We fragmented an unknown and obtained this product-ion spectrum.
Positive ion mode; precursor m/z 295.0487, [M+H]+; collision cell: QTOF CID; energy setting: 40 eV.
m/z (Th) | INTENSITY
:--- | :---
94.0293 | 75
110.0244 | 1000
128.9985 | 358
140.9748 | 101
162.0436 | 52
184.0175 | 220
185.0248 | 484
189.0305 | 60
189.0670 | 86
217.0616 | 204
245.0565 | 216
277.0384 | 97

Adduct [M+H]+ -> M = 295.0487 - 1.0073 = 294.0414 Da
Taking C13H11ClN2O4 from the 70 candidates at 10 ppm (+2.3 ppm error, RDBE 9).
Which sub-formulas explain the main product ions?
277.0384 C13H10ClN2O3+, loss of water (H2O)
245.0565 C12H9N2O4+, loss of CH3Cl
217.0616 C11H9N2O3+, loss of C2H3ClO
189.0670 C10H9N2O2+, loss of C3H3ClO2
184.0175 C8H7ClNO2+, loss of C5H5NO2
140.9748 C6H2ClO2+, loss of C7H10N2O2
128.9985 C8HO2+, loss of C5H11ClN2O2
110.0244 C5H4NO2+, loss of C8H8ClNO2
94.0293 C5H4NO+, loss of C8H8ClNO3
Substructure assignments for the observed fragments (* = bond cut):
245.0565 *c1cc(C(=O)Nc2cc3c(cc2*)OCCO3)no1
184.0175 *Nc1cc2c(cc1Cl)OCCO2
110.0244 *C(=O)c1cc(C)on1
Compound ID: N-(7-chloro-2,3-dihydro-1,4-benzodioxin-6-yl)-5-methyl-1,2-oxazole-3-carboxamide; molecular formula C13H11ClN2O4; SMILES Cc1cc(C(=O)Nc2cc3c(cc2Cl)OCCO3)no1
